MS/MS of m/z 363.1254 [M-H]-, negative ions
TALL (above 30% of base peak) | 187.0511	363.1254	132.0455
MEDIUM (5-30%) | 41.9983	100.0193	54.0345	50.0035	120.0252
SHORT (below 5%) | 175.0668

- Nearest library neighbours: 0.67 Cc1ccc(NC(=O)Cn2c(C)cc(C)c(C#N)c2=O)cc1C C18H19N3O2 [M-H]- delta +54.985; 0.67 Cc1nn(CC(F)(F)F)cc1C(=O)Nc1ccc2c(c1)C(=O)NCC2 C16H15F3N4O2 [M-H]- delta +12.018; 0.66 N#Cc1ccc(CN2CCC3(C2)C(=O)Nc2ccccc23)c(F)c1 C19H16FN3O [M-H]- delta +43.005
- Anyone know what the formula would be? C20H17FN4O2
- Connectivity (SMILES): Cn1nc(-c2ccc(F)cc2)cc1C(=O)Nc1ccc2c(c1)C(=O)NCC2
- Which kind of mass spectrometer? Orbitrap ID-X, MSn scans merged into one pseudo-MS2
- Collision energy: merged NCE 20/40/45/60
